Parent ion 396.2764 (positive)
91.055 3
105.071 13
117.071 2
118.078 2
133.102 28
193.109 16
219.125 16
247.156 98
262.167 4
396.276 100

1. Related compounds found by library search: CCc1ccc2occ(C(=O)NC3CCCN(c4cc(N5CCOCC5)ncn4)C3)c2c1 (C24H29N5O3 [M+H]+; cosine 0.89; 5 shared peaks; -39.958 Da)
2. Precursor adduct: [M+H]+
3. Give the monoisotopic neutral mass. 395.2685
4. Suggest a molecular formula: C23H33N5O
5. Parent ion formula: C23H34N5O+
6. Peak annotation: 247.156 C13H19N4O+, 219.125 C11H15N4O+, 193.109 C9H13N4O+, 133.102 C10H13+, 105.071 C8H9+
7. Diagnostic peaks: 91.055 = benzyl/tropylium
8. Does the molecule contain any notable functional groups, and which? secondary amine, benzene ring, piperidine, morpholine, pyrimidine
9. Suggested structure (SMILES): CC(C)c1ccc(CNC2CCCN(c3cc(N4CCOCC4)ncn3)C2)cc1
10. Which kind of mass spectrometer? Bruker timsTOF Pro 2
11. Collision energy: stepped 20/40/60 eV
12. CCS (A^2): 204.6
